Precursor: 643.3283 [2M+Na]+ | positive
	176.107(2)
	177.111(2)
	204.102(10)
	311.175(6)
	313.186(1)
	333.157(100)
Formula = C19H22N2O2
Name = N,N'-dimethyl-N,N'-diphenylpentanediamide
Smiles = CN(C(=O)CCCC(=O)N(C)c1ccccc1)c1ccccc1
Instrument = Bruker timsTOF Pro 2
Collision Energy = stepped 20/40/60 eV
Ccs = 268.1
